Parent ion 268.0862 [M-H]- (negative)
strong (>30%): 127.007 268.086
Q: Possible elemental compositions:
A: C12H16ClN3O2 (+1.4 ppm), C8H17FN3O4P (-2.2 ppm), C13H11N5O2 (+8.2 ppm), C9H16FNO7 (+8.9 ppm), C13H19NOS2 (+9.9 ppm); 20 CHNOPSFCl formulas within 10 ppm
Q: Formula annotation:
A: C12H16ClN3O2
Q: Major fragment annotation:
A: 127.007 C5H4ClN2-
Q: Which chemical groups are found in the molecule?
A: alcohol; urea; pyridine; pyrrolidine; aryl chloride
Q: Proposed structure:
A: CC1(CO)CCCN1C(=O)Nc1cncc(Cl)c1
Q: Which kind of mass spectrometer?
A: Bruker timsTOF Pro 2
Q: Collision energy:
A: 20 eV
Q: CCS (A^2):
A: 161.4
